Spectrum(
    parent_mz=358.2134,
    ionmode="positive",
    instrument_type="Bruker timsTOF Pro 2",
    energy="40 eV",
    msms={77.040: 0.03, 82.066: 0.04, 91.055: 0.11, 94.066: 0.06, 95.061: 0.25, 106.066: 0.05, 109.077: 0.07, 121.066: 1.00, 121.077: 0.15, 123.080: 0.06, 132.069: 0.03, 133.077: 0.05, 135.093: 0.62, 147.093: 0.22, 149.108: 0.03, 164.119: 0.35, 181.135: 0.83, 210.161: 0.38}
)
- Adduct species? [M+H]+
- Monoisotopic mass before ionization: 357.2052
- What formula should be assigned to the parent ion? C20H28N3O3+
- Note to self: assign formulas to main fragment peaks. 181.135 C10H17N2O+; 135.093 C8H11N2+; 121.066 C8H9O+
- What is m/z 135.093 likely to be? C8H11N2+
- Identify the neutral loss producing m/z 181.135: C10H11NO2
- Motif-indicating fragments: 91.055 = benzyl/tropylium
- Which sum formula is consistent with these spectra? C20H27N3O3
- What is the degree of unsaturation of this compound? 9
- Substructures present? amide, methoxy, benzene ring, pyrrolidine, pyrazole
- Structure, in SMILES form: CCOCC1CN(C(=O)Cc2cccc(OC)c2)CC1c1cnn(C)c1
